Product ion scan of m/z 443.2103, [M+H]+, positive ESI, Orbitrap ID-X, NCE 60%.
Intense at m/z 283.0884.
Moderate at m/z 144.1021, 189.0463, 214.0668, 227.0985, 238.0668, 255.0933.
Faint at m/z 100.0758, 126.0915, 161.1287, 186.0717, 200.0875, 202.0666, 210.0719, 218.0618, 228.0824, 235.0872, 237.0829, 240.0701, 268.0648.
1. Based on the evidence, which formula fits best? C23H27FN4O4
2. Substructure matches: amide; lactam; alcohol; tertiary amine; benzene ring; morpholine; aryl fluoride
3. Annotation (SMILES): Cc1[nH]c(C=C2C(=O)Nc3ccc(F)cc32)c(C)c1C(=O)NCC(O)CN1CCOCC1
